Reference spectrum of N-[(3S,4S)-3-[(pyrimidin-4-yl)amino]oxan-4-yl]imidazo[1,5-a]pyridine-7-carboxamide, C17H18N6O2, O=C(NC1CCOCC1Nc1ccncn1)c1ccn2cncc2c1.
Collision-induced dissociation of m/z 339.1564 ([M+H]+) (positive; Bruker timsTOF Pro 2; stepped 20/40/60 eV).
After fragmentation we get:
m/z 339.1571,100% C17H19N6O2+ | 321.1461,5% C17H17N6O+ | 178.0981,20% C9H12N3O+ | 160.0884,3% C9H10N3+ | 150.0670,6% C7H8N3O+ | 148.0876,4% C8H10N3+ | 145.0407,81% C8H5N2O+ | 122.0721,5% C6H8N3+ | 117.0457,47% C7H5N2+ | 108.0564,11% C5H6N3+ | 96.0562,18% C4H6N3+ | 95.0609,3% C5H7N2+ | 90.0344,11% | 83.0495,8% C5H7O+ | 81.0449,3% C4H5N2+.
